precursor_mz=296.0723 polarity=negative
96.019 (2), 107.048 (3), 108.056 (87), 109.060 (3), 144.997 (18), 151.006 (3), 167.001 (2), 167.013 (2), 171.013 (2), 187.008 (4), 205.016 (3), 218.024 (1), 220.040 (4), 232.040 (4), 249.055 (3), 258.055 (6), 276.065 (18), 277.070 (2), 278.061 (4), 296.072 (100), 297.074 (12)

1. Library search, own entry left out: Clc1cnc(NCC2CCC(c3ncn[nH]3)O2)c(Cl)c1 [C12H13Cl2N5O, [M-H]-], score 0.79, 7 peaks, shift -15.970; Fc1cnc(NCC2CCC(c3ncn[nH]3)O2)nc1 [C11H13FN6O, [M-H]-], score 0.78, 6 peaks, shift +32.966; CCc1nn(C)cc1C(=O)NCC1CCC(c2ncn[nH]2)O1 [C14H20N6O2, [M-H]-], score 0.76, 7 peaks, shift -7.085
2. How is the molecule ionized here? [M-H]-
3. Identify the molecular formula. C12H13ClFN5O
4. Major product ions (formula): 276.065 C12H11ClN5O-, 258.055 C12H9ClN5-, 187.008 C7H5ClFN2O-, 144.997 C5H3ClFN2-, 108.056 C5H6N3-
5. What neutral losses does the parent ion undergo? FH (hydrogen fluoride) to 276.065
6. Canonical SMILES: Fc1cc(Cl)cnc1NCC1CCC(c2ncn[nH]2)O1
7. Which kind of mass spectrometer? Bruker timsTOF Pro 2
8. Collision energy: stepped 20/40/60 eV
9. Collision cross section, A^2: 165.2
